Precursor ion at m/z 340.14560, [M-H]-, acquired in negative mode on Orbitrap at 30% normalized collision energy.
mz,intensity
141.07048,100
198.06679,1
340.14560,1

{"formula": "C22H19N3O", "smiles": "Cc1nc2ccc(NC(=O)Cc3cccc4ccccc34)cc2nc1C", "name": "N-(2,3-dimethyl-6-quinoxalinyl)-2-(1-naphthyl)acetamide"}
